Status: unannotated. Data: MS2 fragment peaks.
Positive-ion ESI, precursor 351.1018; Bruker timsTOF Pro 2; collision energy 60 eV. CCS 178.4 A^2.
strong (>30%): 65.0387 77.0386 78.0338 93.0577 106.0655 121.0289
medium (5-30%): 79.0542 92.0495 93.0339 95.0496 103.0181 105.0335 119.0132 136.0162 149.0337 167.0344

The [M+H]+ assignment implies a neutral mass of 351.1018 - 1.0073 = 350.0945 Da.
Accurate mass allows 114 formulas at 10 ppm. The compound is C16H18N2O5S (+2.5 ppm, 9 rings plus double bonds).
Reading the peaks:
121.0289 C7H5O2+, loss of C9H14N2O3S
106.0655 C7H8N+, loss of C9H11NO5S
103.0181 C7H3O+, loss of C9H16N2O4S
95.0496 C6H7O+, loss of C10H12N2O4S
93.0577 C6H7N+, loss of C10H12NO5S
93.0339 C6H5O+, loss of C10H14N2O4S
79.0542 C6H7+, loss of C10H12N2O5S
78.0338 C5H4N+, loss of C11H15NO5S
77.0386 C6H5+, loss of C10H14N2O5S; phenyl
The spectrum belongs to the C16H18N2O5S compound COc1ccc(C(=O)O)cc1S(=O)(=O)N(C)CCc1ccccn1.
